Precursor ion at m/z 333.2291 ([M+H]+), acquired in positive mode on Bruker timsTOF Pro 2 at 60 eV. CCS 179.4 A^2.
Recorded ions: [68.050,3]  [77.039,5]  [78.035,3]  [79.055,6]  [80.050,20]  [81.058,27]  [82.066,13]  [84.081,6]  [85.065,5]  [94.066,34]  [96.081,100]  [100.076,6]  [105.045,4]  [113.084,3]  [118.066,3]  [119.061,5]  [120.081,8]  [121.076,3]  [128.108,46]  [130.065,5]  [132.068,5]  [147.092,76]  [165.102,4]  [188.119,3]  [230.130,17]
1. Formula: C18H28N4O2
2. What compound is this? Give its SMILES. COC1CC(CN(C)C(=O)c2cc(N3CCCC3)ccn2)N(C)C1
3. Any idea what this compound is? N-{[(2S,4S)-4-methoxy-1-methylpyrrolidin-2-yl]methyl}-N-methyl-4-(pyrrolidin-1-yl)pyridine-2-carboxamide
